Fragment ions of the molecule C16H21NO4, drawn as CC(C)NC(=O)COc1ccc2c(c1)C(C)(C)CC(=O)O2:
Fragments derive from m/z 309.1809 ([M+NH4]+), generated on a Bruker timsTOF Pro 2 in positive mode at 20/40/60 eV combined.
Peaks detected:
68.050 39
77.039 31
109.076 116
118.065 209
148.087 27
150.103 999
160.087 272
172.087 136
309.183 793
Ion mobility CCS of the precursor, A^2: 185.0
